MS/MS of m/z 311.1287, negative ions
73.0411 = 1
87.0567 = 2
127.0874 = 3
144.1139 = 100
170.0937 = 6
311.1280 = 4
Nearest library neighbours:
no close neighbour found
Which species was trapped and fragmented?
[M-H]-
Deduce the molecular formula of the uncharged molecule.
C14H21ClN4O2
Formula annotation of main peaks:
170.0937 C7H12N3O2-, 144.1139 C6H14N3O-
Structural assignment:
c1cc(Cl)ccc1CNC(=O)NCC(=O)NCC(C)(C)N
Which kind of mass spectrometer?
Bruker timsTOF Pro 2
Which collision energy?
20/40/60 eV combined
CCS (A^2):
177.0
